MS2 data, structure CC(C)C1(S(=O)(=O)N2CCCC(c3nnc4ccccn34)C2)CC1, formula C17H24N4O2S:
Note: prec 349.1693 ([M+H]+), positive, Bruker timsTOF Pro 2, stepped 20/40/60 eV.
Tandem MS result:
intense, > 30 %: m/z 349.171
moderate, 5–30 %: m/z 146.072 170.072 172.088 174.104 201.115 203.130 285.208
faint, ≤ 5 %: m/z 133.066 231.071
Collision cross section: 177.1
